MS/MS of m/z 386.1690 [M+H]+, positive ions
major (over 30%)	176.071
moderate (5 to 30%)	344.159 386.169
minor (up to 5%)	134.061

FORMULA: C18H22F3N3O3
FRAGMENTS: 344.159 C16H21F3N3O2+, 134.061 C8H8NO+
NEUTRAL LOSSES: C2H2O (ketene) to 344.159
GROUPS: amide, benzene ring, piperidine, trifluoromethyl
SMILES: CC(=O)Nc1cc(C(=O)NCC2CCN(C(=O)C(F)(F)F)CC2)ccc1C
NAME: 3-acetamido-4-methyl-N-{[1-(2,2,2-trifluoroacetyl)piperidin-4-yl]methyl}benzamide
INSTRUMENT: Bruker timsTOF Pro 2
COLLISION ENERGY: 20 eV
CCS: 178.1
